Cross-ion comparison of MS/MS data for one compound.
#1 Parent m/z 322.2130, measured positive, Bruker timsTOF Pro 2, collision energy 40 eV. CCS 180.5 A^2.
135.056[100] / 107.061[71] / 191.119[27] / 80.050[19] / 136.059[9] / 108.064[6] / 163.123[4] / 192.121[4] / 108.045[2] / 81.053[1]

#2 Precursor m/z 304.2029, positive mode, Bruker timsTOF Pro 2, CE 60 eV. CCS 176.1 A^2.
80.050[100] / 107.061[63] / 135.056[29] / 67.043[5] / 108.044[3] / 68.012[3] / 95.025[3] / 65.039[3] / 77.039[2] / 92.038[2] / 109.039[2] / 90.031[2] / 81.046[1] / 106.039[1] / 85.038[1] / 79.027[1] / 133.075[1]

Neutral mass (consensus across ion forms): 321.2057 from 322.2130 as [M+H]+; 321.2062 from 304.2029 as [M+H-H2O]+
Which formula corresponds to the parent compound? C17H27N3O3
Product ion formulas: from the [M+H]+ precursor, 191.119 C11H15N2O+, 163.123 C10H15N2+, 135.056 C7H7N2O+, 107.061 C6H7N2+, 80.050 C5H6N+
What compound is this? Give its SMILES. CCC(C)n1ncc(C(=O)NCC2(O)CCOCC2)c1C1CC1
